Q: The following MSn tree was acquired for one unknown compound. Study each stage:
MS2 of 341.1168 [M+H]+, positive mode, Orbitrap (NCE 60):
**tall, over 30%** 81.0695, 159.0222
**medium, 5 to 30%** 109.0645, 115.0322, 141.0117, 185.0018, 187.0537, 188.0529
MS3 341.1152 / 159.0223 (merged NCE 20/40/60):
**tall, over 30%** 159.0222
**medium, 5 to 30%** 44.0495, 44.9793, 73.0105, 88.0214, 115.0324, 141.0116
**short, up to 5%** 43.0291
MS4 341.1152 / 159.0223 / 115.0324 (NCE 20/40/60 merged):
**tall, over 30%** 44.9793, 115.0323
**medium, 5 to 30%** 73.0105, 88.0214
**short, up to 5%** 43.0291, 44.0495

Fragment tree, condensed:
C15H21N2O5S+, minus C10H14O3 gives C5H7N2O2S+, minus CO2 gives C4H7N2S+
Top-ranked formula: C15H20N2O5S
Molecular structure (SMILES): CCOC(=O)c1sc(NC(=O)C2CCCCC2C(=O)O)nc1C
